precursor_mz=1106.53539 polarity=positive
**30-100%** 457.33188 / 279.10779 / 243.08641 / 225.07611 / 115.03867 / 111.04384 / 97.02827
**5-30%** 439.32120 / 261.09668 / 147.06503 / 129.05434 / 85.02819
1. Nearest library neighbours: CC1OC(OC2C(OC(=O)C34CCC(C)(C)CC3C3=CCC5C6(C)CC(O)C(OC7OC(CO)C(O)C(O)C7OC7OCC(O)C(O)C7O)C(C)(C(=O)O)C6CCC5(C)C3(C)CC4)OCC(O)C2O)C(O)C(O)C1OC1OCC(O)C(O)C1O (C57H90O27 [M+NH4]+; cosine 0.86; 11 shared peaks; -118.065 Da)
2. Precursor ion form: [M+NH4]+
3. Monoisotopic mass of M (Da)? 1088.5040
4. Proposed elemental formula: C52H80O24
5. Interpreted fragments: 279.10779 C11H19O8+, 243.08641 C11H15O6+, 97.02827 C5H5O2+
6. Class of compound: Prenol lipids / Terpene glycosides
7. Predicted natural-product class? Terpenoids / Triterpenoids / Oleanane triterpenoids
8. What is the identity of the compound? 3-GluA-28-Xyl(1-4)Rha(1-2)Ara Medicagenic acid (NMR)
9. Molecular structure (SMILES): CC1OC(OC2C(OC(=O)C34CCC(C)(C)CC3C3=CCC5C6(C)CC(O)C(OC7OC(C(=O)O)C(O)C(O)C7O)C(C)(C(=O)O)C6CCC5(C)C3(C)CC4)OCC(O)C2O)C(O)C(O)C1OC1OCC(O)C(O)C1O
10. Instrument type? Orbitrap ID-X
11. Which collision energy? 20% (normalized)
